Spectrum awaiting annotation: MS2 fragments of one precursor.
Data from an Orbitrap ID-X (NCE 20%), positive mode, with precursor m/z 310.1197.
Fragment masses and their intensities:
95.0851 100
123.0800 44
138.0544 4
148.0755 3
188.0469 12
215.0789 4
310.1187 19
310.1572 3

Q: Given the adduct [M+H]+, what is the neutral mass? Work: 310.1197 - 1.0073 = 309.1124 Da.
Elemental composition C16H20ClNO3 (-2.4 ppm, RDBE 7), picked from 20 formulas within 5 ppm.
Working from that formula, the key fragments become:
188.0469 C8H11ClNO2+, loss of C8H10O
138.0544 C7H8NO2+, loss of C9H13ClO
123.0800 C8H11O+, loss of C8H10ClNO2
95.0851 C7H11+, loss of C9H10ClNO3
These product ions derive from c1(Cl)cc(OC)c(NC(=O)C2CC3CCC2C3)cc1OC, molecular formula C16H20ClNO3.
Note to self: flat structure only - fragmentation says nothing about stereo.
